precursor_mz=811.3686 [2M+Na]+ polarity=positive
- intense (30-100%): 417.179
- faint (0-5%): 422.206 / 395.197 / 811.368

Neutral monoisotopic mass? 394.1893. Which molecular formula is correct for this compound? C23H26N2O4. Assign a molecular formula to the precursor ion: C46H52N4NaO8+. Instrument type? Bruker timsTOF Pro 2. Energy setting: 20/40/60 eV combined. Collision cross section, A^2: 279.5.
